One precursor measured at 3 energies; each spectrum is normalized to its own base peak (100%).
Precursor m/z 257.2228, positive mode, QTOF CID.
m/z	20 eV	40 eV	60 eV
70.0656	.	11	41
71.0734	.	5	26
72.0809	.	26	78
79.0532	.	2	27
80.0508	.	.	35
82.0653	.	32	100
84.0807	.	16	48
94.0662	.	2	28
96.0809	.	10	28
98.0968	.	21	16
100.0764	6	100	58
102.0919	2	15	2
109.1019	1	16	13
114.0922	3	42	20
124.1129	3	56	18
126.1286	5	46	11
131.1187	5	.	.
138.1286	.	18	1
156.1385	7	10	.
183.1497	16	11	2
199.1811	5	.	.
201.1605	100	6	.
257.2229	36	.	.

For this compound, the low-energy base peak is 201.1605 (C10H21N2O2+) and the high-energy base peak is 82.0653 (C5H8N+).
Question: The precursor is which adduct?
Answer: [M+H]+
Question: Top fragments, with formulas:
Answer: 201.1605 C10H21N2O2+, 183.1497 C10H19N2O+, 138.1286 C9H16N+, 126.1286 C8H16N+, 124.1129 C8H14N+, 114.0922 C6H12NO+, 109.1019 C8H13+, 102.0919 C5H12NO+
Question: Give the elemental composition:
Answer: C14H28N2O2
Question: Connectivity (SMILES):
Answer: CNC(=O)C(C)(C)CNC1CC(C)(C)OC1(C)C
